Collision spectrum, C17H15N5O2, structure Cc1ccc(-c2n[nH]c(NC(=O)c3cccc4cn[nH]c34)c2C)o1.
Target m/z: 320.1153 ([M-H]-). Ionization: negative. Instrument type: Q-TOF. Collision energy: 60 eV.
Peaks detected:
116.0376 156 C7H4N2-
117.0459 752 C7H5N2-
132.0568 134 C7H6N3-
142.0410 358 C8H4N3-
158.0360 999 C8H4N3O-
160.0517 922 C8H6N3O-
174.0671 142 C9H8N3O-
202.0613 169 C10H8N3O2-
Ion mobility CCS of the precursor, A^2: 178.5
